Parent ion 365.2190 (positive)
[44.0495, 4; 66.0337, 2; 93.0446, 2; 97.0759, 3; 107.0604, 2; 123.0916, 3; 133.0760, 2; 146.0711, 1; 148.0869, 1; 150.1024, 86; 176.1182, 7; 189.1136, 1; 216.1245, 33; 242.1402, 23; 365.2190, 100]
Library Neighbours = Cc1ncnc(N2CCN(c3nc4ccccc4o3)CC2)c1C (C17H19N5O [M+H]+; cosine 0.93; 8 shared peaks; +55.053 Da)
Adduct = [M+H]+
Neutral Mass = 364.2124
Formula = C19H24N8
Fragments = 242.1402 C13H16N5+, 216.1245 C11H14N5+, 176.1182 C10H14N3+, 150.1024 C8H12N3+, 44.0495 C2H6N+
Smiles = Cc1cc(C)n(-c2cc(N3CCN(c4ncnc(C)c4C)CC3)ncn2)n1
Instrument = Orbitrap ID-X
Collision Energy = merged NCE 20/45/60
